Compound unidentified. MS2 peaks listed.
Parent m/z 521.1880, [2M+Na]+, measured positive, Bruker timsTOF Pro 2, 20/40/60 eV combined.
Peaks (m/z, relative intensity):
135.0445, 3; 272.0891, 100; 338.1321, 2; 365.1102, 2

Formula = C13H15NO4
Groups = carboxylic acid; amide; methoxy; benzene ring; pyrrolidine
Smiles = COc1ccc(C(=O)N2CCCC2C(=O)O)cc1
